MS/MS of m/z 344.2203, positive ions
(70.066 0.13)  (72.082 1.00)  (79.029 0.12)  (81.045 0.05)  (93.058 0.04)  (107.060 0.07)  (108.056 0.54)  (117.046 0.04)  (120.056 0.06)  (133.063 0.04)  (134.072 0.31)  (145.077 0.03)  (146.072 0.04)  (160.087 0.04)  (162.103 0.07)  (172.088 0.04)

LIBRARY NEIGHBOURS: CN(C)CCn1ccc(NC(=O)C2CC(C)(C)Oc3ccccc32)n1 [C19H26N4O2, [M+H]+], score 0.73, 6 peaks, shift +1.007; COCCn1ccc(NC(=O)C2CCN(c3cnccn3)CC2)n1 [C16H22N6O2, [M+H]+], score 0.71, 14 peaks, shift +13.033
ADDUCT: [M+H]+
CANDIDATE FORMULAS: C17H25N7O (+2.8 ppm), C12H25F4N7 (+6.6 ppm), C14H31F2N3O2S (+7.3 ppm), C10H30N7O4P (+9.7 ppm); 23 CHNOPSFCl formulas within 10 ppm
FORMULA: C17H25N7O
SMILES: CN(C)CCn1ccc(NC(=O)C2CCN(c3cnccn3)CC2)n1
INSTRUMENT: Bruker timsTOF Pro 2
COLLISION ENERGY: 60 eV
CCS: 182.8
